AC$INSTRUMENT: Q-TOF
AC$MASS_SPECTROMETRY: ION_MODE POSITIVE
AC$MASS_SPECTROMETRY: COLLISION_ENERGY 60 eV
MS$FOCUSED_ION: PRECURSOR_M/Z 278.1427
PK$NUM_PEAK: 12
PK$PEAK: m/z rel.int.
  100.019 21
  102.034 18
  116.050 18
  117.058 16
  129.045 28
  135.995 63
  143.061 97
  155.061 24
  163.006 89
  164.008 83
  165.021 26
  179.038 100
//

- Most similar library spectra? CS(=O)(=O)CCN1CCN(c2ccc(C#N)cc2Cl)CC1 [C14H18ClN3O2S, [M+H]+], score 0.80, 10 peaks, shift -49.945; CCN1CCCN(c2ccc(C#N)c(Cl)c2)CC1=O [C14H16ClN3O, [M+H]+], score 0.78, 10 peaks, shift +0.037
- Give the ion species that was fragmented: [M+H]+
- Composition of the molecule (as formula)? C15H20ClN3
- Best-matching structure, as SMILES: CN(C)C1CCCN(c2ccc(C#N)c(Cl)c2)CC1
